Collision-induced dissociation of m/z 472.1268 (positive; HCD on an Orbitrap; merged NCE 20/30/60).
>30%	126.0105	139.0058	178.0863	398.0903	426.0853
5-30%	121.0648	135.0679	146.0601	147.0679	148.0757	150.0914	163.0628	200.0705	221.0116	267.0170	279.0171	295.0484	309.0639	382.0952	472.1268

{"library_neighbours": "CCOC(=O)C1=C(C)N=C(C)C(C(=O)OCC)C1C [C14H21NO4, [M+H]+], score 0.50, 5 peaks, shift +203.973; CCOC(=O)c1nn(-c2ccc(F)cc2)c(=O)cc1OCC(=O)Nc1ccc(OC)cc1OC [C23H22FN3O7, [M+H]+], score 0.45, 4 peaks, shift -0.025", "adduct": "[M+H]+", "formula": "C23H22ClN3O6", "fragments": "426.0853 C21H17ClN3O5+; 398.0903 C20H17ClN3O4+; 309.0639 C14H14ClN2O4+; 295.0484 C13H12ClN2O4+; 267.0170 C11H8ClN2O4+; 178.0863 C10H12NO2+; 150.0914 C9H12NO+; 148.0757 C9H10NO+", "smiles": "CCOC(=O)c1nn(-c2ccccc2Cl)c(=O)cc1OCC(=O)Nc1cc(C)ccc1OC"}
